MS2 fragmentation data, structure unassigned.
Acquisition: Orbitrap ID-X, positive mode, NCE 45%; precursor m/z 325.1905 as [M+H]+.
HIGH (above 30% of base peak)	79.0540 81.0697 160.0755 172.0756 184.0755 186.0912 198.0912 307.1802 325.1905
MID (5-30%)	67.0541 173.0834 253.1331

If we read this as [M+H]+, the neutral should be 325.1905 - 1.0073 = 324.1832 Da.
A 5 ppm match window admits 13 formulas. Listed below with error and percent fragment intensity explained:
C10H22F2N8O2 -0.5 ppm, 91%
C20H24N2O2 -1.7 ppm, 100%
C11H26FN6O2P -2.1 ppm, 91%
C20H24N2O2 explains the most fragment signal, so it is taken as the formula (-1.7 ppm, 10 rings plus double bonds).
Observed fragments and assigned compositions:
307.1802 C20H23N2O+, loss of water (H2O)
186.0912 C12H12NO+, loss of C8H13NO
184.0755 C12H10NO+, loss of C8H15NO
172.0756 C11H10NO+, loss of C9H15NO
160.0755 C10H10NO+, loss of C10H15NO
81.0697 C6H9+, loss of C14H16N2O2
79.0540 C6H7+, loss of C14H18N2O2
Fragment-to-structure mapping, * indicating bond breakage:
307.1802 *C(c1ccnc2ccc(OC)cc12)C1CC2CCN1CC2C=C
172.0756 *C(*)c1ccnc2ccc(OC)cc12
160.0755 *c1ccnc2ccc(OC)cc12
Predicted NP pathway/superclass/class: Alkaloids / Tryptophan alkaloids
Associated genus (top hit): Cinchona
Structure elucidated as C=CC1CN2CCC1CC2C(O)c1ccnc2ccc(OC)cc12; its formula is C20H24N2O2.
